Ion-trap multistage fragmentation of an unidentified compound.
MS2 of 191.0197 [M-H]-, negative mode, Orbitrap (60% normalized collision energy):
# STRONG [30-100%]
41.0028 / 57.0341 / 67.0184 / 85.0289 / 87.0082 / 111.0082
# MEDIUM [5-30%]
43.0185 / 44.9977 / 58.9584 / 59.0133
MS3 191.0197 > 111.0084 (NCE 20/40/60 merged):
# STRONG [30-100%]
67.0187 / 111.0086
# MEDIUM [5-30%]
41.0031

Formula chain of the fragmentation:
C6H7O7- -(CH4O4)-> C5H3O3-
Which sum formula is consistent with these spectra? C6H8O7
Class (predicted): Carboxylic acids and derivatives / Tricarboxylic acids and derivatives
In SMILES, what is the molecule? O=C(O)CC(O)(CC(=O)O)C(=O)O
Identity: citric acid
